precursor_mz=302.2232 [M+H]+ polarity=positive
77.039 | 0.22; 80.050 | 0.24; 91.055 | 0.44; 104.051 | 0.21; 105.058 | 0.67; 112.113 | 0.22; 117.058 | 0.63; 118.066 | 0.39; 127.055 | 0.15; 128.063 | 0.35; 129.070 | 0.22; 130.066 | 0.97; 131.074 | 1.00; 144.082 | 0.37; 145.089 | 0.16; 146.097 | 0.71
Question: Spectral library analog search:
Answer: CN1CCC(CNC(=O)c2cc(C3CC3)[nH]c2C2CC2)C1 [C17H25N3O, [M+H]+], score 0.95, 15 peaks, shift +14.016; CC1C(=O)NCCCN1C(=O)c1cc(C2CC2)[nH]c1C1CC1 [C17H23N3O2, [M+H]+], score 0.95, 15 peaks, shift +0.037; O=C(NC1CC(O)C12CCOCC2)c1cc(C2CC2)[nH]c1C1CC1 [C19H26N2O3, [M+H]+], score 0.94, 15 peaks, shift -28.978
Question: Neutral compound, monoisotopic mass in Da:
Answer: 301.2154
Question: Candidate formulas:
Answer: C18H27N3O (+1.7 ppm), C15H28FN3O2 (-2.1 ppm), C8H25F2N9O (+3.0 ppm), C17H32ClNO (-4.4 ppm); 8 CHNOPSFCl formulas within 10 ppm
Question: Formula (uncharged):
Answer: C18H27N3O
Question: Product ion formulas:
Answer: 146.097 C10H12N+, 131.074 C9H9N+, 130.066 C9H8N+, 117.058 C8H7N+, 105.058 C7H7N+
Question: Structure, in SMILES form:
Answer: CCN1CCCC(NC(=O)c2cc(C3CC3)[nH]c2C2CC2)C1
Question: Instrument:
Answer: Bruker timsTOF Pro 2
Question: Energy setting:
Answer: 60 eV
Question: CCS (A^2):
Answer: 180.4
